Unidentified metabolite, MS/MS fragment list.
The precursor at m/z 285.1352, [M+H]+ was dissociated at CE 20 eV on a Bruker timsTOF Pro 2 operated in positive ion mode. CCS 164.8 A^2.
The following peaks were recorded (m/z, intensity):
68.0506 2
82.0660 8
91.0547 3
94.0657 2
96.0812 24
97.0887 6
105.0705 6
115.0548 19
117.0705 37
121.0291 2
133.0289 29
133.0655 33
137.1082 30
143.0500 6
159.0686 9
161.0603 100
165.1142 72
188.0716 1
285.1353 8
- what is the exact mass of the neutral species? 284.1273
- Precursor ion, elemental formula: C15H17N4O2+
- Base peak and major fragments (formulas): 161.0603 C10H9O2+, 133.0655 C9H9O+, 133.0289 C8H5O2+, 117.0705 C9H9+, 115.0548 C9H7+
- Deduce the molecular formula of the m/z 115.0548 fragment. C9H7+
- Determine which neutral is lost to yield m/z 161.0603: C5H8N4
- Which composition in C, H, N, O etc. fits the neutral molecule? C15H16N4O2
- Sum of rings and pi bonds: 10
- What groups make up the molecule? amide, benzene ring
- Structure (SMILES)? O=C(c1ccccc1OC1CC1)N1CC(n2ccnn2)C1
